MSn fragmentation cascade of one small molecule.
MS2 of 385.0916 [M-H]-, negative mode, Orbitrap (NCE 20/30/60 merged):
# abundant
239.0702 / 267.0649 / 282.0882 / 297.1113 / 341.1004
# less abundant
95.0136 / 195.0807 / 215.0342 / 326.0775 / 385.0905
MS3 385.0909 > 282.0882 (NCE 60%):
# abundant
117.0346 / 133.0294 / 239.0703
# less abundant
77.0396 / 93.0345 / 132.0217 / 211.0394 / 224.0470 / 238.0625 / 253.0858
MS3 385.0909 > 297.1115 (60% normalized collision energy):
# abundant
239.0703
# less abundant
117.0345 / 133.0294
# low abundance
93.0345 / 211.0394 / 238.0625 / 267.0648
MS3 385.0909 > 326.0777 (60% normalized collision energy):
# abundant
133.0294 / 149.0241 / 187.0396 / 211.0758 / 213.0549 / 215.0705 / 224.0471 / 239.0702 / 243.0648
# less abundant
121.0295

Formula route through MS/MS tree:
C20H17O8- -(C3H3O4)-> C17H14O4-
C20H17O8- -(C2O4)-> C18H17O4-
C20H17O8- -(C2H3O2)-> C18H14O6-
What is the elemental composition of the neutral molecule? C20H18O8
What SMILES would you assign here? COc1cc(C2=CC(=O)OC2CC(=O)O)c(OC)c(O)c1-c1ccc(O)cc1
